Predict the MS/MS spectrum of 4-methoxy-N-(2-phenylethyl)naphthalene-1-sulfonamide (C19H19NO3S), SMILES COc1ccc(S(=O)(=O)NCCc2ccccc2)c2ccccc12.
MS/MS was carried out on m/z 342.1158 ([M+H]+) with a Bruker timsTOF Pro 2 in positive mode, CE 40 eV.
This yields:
MZ 127.0546 rel 0.17 annotation C10H7+; MZ 142.0416 rel 0.17 annotation C10H6O+; MZ 145.0653 rel 0.17 annotation C10H9O+; MZ 157.0652 rel 1.00 annotation C11H9O+; MZ 173.0600 rel 0.79
